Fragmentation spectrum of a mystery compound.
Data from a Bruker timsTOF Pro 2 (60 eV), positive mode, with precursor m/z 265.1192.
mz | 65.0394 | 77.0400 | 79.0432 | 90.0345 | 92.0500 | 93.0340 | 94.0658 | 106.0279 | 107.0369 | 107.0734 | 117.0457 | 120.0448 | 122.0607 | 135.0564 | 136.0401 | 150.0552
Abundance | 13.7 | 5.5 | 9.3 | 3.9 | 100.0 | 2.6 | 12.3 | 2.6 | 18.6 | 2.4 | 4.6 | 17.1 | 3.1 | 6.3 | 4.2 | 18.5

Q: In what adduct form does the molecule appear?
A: [M+H]+
Q: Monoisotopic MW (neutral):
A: 264.1110
Q: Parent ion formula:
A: C13H17N2O4+
Q: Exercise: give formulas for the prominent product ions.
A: 150.0552 C8H8NO2+, 107.0369 C6H5NO+, 92.0500 C6H6N+
Q: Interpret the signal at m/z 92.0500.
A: C6H6N+
Q: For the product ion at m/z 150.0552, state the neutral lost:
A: C5H9NO2
Q: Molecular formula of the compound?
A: C13H16N2O4
Q: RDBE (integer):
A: 7
Q: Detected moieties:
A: carboxylic acid, amide, methoxy, pyridine
Q: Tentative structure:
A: COc1nc(C)ccc1C(=O)NC1CC(C(=O)O)C1
